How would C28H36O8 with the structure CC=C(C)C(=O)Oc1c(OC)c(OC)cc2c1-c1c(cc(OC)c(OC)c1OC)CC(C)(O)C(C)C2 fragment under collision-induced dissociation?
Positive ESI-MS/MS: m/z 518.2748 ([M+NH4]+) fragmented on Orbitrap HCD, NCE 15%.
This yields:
# Intense [30-100%]
401.196 [C23H29O6+],483.238 [C28H35O7+]
# Moderate [5-30%]
83.049 [C5H7O+]
# Faint [0-5%]
369.169 [C22H25O5+]
